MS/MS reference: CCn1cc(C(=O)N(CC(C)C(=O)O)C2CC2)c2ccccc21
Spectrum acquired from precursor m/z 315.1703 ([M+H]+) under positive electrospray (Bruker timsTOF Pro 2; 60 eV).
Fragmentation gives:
{"x": [89.040, 115.055, 116.050, 117.060, 127.055, 128.052, 129.058, 143.074, 144.045, 144.082, 157.053, 172.077],
 "relInt": [14, 3, 73, 11, 2, 3, 18, 8, 100, 9, 11, 55],
 "ann": ["", "C9H7+", "C8H6N+", "", "C10H7+", "", "C9H7N+", "C10H9N+", "C9H6NO+", "C10H10N+", "C10H7NO+", "C11H10NO+"]}
